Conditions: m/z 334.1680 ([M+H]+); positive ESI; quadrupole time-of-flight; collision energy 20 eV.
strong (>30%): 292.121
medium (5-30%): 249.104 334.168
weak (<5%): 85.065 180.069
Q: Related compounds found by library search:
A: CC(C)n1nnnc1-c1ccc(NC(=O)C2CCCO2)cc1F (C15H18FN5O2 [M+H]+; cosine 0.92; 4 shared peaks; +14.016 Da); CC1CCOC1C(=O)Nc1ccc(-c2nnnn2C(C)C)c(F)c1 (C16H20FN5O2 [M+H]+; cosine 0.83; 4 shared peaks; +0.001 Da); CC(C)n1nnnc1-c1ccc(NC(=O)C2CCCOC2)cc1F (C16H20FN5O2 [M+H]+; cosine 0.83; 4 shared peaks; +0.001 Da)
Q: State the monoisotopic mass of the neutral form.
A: 333.1601
Q: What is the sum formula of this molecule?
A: C16H20FN5O2
Q: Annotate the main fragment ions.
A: 292.121 C13H15FN5O2+
Q: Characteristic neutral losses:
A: C3H6 (propene) to 292.121
Q: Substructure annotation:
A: amide; benzene ring; aryl fluoride
Q: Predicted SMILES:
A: CC1CCC(C(=O)Nc2ccc(-c3nnnn3C(C)C)c(F)c2)O1
